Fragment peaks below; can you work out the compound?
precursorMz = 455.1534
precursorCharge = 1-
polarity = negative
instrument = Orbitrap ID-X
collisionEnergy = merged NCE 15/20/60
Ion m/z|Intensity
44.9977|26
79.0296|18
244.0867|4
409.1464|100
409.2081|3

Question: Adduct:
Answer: [M+HCOO]-
Question: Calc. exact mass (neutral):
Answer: 410.1554
Question: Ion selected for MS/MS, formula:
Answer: C23H21F2N4O4-
Question: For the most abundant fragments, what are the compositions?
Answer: 409.1464 C22H19F2N4O2-; 79.0296 C4H3N2-
Question: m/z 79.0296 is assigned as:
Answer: C4H3N2-
Question: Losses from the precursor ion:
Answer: CH2O2 (formic acid from the adduct) to 409.1464
Question: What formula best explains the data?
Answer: C22H20F2N4O2
Question: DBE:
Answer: 14
Question: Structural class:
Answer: Diazines / Pyrimidines and pyrimidine derivatives
Question: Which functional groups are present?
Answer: amide, benzene ring, pyrimidine, aryl fluoride
Question: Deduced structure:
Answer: c1(CNC(=O)c2cc(C(=O)NCc3ccc(F)c(C)c3)ncn2)ccc(F)c(C)c1
